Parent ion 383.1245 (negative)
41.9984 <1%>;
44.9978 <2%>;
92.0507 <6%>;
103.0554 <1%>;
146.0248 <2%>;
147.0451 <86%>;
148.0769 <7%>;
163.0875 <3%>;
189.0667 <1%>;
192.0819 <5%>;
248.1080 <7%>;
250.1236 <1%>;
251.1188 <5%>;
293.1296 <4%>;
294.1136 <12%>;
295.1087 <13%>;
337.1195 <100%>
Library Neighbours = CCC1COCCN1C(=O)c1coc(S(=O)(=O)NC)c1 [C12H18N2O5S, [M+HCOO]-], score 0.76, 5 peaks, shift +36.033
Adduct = [M+HCOO]-
Neutral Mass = 338.1267
Formula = C19H18N2O4
Groups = lactone; amide; benzene ring
Smiles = CCC(=O)Nc1ccc(NC(=O)CC2OC(=O)c3ccccc32)cc1
Instrument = Orbitrap ID-X, MSn scans merged into one pseudo-MS2
Collision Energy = merged NCE 15/20/40/60
